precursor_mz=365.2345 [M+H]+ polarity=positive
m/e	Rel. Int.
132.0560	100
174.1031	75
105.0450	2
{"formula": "C22H28N4O", "rdbe": "11", "smiles": "Cc1ccc(OC2CCN(Cc3cnc4c(cnn4C(C)C)c3)CC2)cc1", "instrument": "Bruker timsTOF Pro 2", "collision_energy": "40 eV", "ccs": "204.1"}
